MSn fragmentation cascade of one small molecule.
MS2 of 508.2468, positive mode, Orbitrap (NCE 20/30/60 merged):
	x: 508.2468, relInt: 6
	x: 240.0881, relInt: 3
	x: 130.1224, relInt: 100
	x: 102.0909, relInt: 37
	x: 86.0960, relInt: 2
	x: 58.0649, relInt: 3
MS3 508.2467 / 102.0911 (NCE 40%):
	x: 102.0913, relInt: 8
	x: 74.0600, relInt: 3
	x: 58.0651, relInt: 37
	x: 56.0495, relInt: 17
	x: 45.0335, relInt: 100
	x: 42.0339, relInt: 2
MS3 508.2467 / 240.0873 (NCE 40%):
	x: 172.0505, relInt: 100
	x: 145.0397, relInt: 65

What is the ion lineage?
C26H31FN7O3+, minus C21H19FN6O2 gives C5H12NO+
C26H31FN7O3+, minus C14H21FN2O2 gives C12H10N5O+
ADDUCT: [M+H]+
FORMULA: C26H30FN7O3
CLASS: Benzodiazines
SMILES: CCN(CCO)CCCOc1ccc2c(Nc3cc(CC(=O)Nc4cccc(F)c4)[nH]n3)ncnc2c1
NAME: barasertib-HQPA
